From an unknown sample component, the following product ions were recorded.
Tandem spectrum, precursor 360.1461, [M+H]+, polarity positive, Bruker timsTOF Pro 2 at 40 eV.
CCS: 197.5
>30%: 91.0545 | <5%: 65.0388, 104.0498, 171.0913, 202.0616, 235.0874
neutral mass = 359.1382
precursor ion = C20H18N5O2+
fragments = 91.0545 C7H7+
diagnostic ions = 91.0545 = benzyl/tropylium
formula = C20H17N5O2
rdbe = 15
groups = amide; benzene ring; pyridine; imidazole
smiles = O=C(NCc1ccc(Cn2ccnc2)cc1)c1cc(-c2ccccn2)no1
name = N-({4-[(1H-imidazol-1-yl)methyl]phenyl}methyl)-3-(pyridin-2-yl)-1,2-oxazole-5-carboxamide
